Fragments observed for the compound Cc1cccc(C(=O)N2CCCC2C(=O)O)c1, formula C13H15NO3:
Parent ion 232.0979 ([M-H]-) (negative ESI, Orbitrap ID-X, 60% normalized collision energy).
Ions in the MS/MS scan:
| m/z | rel. int. | ion |
|---|---|---|
| 40.019 | 66 | C2H2N- |
| 41.998 | 11 | CNO- |
| 43.019 | 9 | C2H3O- |
| 69.034 | 4 | C4H5O- |
| 91.055 | 27 | C7H7- |
| 96.045 | 14 | C5H6NO- |
| 133.066 | 18 | C9H9O- |
| 156.081 | 5 | C11H10N- |
| 158.061 | 100 | C10H8NO- |
| 160.076 | 6 | C10H10NO- |
